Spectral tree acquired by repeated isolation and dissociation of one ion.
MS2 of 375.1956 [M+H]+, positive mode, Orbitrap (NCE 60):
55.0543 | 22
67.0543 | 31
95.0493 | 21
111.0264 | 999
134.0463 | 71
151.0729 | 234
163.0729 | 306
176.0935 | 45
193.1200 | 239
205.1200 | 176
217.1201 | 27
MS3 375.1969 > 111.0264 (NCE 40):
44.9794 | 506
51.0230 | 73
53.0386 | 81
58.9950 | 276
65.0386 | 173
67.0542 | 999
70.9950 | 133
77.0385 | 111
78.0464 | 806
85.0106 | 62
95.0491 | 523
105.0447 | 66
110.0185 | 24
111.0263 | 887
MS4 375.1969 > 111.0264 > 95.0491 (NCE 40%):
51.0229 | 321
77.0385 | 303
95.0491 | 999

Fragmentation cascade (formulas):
C18H27N6OS+ -(C12H20N6O)-> C6H7S+
Chemical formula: C18H26N6OS
Canonical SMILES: n1c(NC(CC)CO)nc2c(ncn2CCC)c1NCc1ccc(C)s1
Known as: GV-58
